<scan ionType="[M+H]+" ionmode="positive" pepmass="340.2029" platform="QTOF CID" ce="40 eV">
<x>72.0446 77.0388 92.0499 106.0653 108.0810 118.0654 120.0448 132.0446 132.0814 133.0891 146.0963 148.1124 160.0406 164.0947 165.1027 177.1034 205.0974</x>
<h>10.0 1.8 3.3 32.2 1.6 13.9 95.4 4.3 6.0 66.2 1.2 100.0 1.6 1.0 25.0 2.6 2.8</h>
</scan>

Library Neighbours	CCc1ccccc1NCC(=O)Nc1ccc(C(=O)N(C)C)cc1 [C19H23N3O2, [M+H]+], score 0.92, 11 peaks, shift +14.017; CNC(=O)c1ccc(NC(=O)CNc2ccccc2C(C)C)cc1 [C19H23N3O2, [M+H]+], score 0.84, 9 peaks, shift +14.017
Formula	C20H25N3O2
Fragments	165.1027 C9H13N2O+; 148.1124 C10H14N+; 133.0891 C9H11N+; 132.0814 C9H10N+; 120.0448 C7H6NO+; 118.0654 C8H8N+; 106.0653 C7H8N+; 72.0446 C3H6NO+
Smiles	CC(C)c1ccccc1NCC(=O)Nc1ccc(C(=O)N(C)C)cc1
